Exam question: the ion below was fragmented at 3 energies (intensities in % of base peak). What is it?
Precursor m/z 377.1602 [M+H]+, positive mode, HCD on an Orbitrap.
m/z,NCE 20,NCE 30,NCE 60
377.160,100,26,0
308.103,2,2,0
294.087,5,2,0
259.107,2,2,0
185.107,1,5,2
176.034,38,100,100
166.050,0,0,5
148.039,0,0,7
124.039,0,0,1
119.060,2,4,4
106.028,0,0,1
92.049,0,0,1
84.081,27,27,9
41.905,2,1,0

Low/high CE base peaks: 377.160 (C21H21N4O3+) / 176.034 (C9H6NO3+).
- Determine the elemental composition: C21H20N4O3
- Which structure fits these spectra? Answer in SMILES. O=C1COc2ccc(C(=O)N3CCCCC3c3nc4ccccc4[nH]3)cc2N1
